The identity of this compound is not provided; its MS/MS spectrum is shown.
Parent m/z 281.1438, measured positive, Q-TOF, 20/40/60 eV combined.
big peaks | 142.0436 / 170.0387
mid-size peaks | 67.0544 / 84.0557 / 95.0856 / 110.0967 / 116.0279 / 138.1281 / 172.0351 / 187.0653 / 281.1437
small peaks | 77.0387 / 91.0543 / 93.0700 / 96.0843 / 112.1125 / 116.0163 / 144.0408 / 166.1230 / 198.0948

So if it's [M+H]+, the molecule itself is 281.1438 - 1.0073 = 280.1365 Da.
18 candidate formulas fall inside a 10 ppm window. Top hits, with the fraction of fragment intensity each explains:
C10H21FN4O2S -1.4 ppm, 46%
C13H20N4OS +2.6 ppm, 94%
C12H22ClFN2O2 +4.1 ppm, 79%
C10H18F2N4O3 +6.5 ppm, 38%
C10H24N4OS2 -9.4 ppm, 23%
Best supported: C13H20N4OS, mass error +2.6 ppm, RDBE 6.
Subformula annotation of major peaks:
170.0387 C6H8N3OS+, loss of C7H13N
142.0436 C5H8N3S+, loss of C8H13NO
116.0279 C3H6N3S+, loss of C10H15NO
95.0856 C7H11+, loss of C6H10N4OS
67.0544 C5H7+, loss of C8H14N4OS
Which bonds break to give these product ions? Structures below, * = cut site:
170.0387 *C(=O)C(C)Sc1nncn1C
142.0436 *C(C)Sc1nncn1C
116.0279 *Sc1nncn1C
95.0856 *CC1(C2CC2)CC1
Formula C13H20N4OS - structure C(C)(Sc1nncn1C)C(=O)NCC1(C2CC2)CC1.
